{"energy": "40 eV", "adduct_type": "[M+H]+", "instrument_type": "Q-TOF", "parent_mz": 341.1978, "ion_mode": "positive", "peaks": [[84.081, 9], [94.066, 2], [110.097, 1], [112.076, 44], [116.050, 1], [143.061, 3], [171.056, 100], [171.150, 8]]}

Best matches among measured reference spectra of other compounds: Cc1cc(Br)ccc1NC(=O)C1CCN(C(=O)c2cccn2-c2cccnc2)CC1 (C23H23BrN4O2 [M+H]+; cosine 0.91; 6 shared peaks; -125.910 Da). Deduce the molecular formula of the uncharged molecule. C19H24N4O2. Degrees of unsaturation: 10. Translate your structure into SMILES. CCCNC(=O)C1CCN(C(=O)c2ccccc2-c2ncc[nH]2)CC1.
